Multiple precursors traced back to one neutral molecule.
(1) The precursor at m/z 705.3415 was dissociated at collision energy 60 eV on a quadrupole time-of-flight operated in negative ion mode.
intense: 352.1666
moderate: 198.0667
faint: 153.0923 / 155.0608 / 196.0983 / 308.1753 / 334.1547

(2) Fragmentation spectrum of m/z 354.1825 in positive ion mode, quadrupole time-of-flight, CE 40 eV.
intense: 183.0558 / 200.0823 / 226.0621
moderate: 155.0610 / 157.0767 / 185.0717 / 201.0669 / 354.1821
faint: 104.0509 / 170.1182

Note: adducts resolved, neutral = 353.1744 from 705.3415 as [2M-H]-, 353.1752 from 354.1825 as [M+H]+.
Q: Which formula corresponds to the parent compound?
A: C20H23N3O3
Q: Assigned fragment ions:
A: from the [2M-H]- precursor, 352.1666 C20H22N3O3-, 308.1753 C19H22N3O-, 198.0667 C11H8N3O-, 155.0608 C10H7N2-
Q: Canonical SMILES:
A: O=C(NC1CCCCCCC1C(=O)O)c1cnc(-c2ccccc2)nc1
